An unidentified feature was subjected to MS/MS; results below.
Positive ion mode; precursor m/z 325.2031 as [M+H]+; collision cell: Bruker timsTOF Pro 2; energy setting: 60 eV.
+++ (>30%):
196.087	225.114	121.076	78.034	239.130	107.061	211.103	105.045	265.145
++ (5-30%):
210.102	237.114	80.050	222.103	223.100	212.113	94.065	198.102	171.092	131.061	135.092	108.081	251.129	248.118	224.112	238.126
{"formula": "C19H24N4O", "smiles": "CC(C)C1CN(c2nc(-c3ccccn3)nc3c2CCC3)CCO1"}
